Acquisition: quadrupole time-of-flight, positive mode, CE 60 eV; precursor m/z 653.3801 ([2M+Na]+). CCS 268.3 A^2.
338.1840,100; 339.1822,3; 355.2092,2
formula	C18H25N3O2
precursor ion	C36H50N6NaO4+
fragments	338.1840 C18H25N3NaO2+
